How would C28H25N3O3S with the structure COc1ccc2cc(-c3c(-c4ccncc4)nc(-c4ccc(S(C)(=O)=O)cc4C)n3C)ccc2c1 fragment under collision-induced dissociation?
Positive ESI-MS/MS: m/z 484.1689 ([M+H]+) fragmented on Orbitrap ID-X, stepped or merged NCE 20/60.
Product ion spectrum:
above 30% of base peak: 484.1685	405.1837
5-30%: 441.1508	390.1605	362.1649	437.1737
below 5%: 404.1756	468.1395
